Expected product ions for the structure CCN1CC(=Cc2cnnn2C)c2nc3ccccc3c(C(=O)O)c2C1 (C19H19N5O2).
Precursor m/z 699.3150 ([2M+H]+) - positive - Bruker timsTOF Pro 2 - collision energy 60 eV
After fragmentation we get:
intense, >30%:
235.1226, 253.0976, 267.1136
moderate, 5-30%:
110.0984, 194.0970, 207.0914, 221.1068, 238.0875, 263.1180, 265.0972, 276.1475
Ion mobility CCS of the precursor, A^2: 267.8
